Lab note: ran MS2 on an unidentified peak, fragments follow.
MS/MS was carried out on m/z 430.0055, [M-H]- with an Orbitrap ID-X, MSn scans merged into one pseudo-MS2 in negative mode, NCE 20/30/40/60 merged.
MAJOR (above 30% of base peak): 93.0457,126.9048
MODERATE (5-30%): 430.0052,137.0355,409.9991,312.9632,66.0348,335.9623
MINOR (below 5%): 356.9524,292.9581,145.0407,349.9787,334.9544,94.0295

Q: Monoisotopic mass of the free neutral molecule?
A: 431.0142
Q: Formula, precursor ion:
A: C15H14FIN3O3-
Q: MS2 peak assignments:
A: 409.9991 C15H13IN3O3-; 126.9048 I-; 93.0457 C5H5N2-
Q: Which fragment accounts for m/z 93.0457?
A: C5H5N2-
Q: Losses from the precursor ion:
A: FH (hydrogen fluoride) to 409.9991
Q: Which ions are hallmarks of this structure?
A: 126.9048 = iodide
Q: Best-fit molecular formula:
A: C15H15FIN3O3
Q: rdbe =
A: 9
Q: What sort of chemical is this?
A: Pyridines and derivatives / Pyridinecarboxylic acids and derivatives
Q: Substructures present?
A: amide; alcohol; aniline nitrogen; benzene ring; pyridine; aryl fluoride
Q: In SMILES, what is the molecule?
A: O=C(NCC(O)CO)c1ccncc1Nc1ccc(I)cc1F
Q: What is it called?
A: Pimasertib
